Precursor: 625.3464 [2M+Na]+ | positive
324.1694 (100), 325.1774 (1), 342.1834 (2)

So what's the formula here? C17H23N3O2
Key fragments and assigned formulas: 324.1694 C17H23N3NaO2+
Which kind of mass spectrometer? Bruker timsTOF Pro 2
Which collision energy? 20 eV
Collision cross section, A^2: 273.8
